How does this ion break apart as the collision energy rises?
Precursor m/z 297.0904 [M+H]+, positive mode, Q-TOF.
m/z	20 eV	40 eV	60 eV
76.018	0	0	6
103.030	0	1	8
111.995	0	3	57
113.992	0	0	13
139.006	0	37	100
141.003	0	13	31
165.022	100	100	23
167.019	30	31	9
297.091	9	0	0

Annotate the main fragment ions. 165.022 C8H6ClN2+
Best-fit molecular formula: C16H13ClN4
Library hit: 4-{[({6-chloroimidazo[1,2-a]pyridin-2-yl}methyl)amino]methyl}benzonitrile
Structure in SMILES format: N#Cc1ccc(CNCc2cn3cc(Cl)ccc3n2)cc1
